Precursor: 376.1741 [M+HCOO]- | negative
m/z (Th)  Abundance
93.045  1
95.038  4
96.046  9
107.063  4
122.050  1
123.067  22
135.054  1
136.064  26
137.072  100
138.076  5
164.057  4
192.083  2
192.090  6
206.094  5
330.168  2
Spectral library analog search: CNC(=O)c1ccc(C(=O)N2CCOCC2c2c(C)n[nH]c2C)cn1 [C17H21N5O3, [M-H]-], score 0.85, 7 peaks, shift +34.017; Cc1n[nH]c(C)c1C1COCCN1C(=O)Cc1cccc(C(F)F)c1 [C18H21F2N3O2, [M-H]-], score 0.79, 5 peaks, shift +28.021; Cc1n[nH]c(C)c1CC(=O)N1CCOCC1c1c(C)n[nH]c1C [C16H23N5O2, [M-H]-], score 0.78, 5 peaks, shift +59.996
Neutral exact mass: 331.1757
Formula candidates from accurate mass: C15H21N7O2 (+0.7 ppm), C12H25ClF3N5 (+2.5 ppm), C20H23F2NO (+3.4 ppm), C14H26ClN5O2 (-4.8 ppm), C17H27F2NOS (-6.8 ppm); 30 CHNOPSFCl formulas within 10 ppm
Molecular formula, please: C15H21N7O2
Deduced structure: Cc1n[nH]c(C)c1C1COCCN1C(=O)c1nc2n(n1)CCCN2
MS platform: Bruker timsTOF Pro 2
CE: 40 eV
Collision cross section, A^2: 178.8
